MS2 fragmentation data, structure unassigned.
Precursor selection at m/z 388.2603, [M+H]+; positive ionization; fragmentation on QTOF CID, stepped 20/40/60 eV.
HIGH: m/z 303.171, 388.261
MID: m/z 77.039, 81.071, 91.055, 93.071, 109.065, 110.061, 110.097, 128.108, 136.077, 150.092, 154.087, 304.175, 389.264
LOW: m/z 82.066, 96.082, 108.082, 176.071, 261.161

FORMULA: C22H33N3O3
NAME: 7-hydroxy-N-[2-(2-methoxyphenyl)-2-(piperidin-1-yl)ethyl]-4-azaspiro[2.5]octane-4-carboxamide
SMILES: c1(C(CNC(=O)N2CCC(O)CC23CC3)N2CCCCC2)ccccc1OC
